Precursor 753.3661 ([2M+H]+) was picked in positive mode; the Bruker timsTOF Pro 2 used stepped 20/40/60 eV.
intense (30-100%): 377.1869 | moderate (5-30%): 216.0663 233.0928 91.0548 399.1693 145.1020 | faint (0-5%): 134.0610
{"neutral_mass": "376.1787", "formula": "C23H24N2O3", "name": "4-[(2,5-dioxopyrrolidin-1-yl)methyl]-N-[(1-phenylcyclobutyl)methyl]benzamide", "smiles": "O=C(NCC1(c2ccccc2)CCC1)c1ccc(CN2C(=O)CCC2=O)cc1"}
